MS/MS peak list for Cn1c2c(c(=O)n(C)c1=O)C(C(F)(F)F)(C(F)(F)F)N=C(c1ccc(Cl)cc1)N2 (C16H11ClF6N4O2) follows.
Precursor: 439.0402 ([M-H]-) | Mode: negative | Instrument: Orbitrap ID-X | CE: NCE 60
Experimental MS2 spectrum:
68.9953 100 CF3- / 92.9952 10 / 324.9957 58
